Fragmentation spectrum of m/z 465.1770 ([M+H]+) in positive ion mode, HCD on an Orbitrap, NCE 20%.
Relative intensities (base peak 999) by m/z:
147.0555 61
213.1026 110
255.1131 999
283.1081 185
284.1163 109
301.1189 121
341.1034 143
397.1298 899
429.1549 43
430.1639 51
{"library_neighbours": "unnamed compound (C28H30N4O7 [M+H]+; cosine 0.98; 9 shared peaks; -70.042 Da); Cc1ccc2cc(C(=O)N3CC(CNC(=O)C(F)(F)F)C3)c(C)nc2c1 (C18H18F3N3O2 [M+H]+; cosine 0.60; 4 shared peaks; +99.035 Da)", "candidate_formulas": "C24H24N4O6 (+0.3 ppm), C21H28ClF3N2O4 (+1.6 ppm), C14H31ClFN6O6P (-3.9 ppm); 133 CHNOPSFCl formulas within 5 ppm", "formula": "C24H24N4O6", "name": "Tryptoquivaline R", "smiles": "COC(=O)C(CC1(O)c2ccccc2N2C(=O)C(C)(C)N(O)C21)n1cnc2ccccc2c1=O"}
